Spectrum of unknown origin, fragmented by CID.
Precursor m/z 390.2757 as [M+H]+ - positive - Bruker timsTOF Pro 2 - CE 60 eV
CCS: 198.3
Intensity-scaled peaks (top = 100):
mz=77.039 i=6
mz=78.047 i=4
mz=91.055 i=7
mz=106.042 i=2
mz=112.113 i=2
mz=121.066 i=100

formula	C22H35N3O3
name	2-(2-hydroxypropan-2-yl)-N-({1-[(4-methoxyphenyl)methyl]piperidin-4-yl}methyl)pyrrolidine-1-carboxamide
smiles	COc1ccc(CN2CCC(CNC(=O)N3CCCC3C(C)(C)O)CC2)cc1
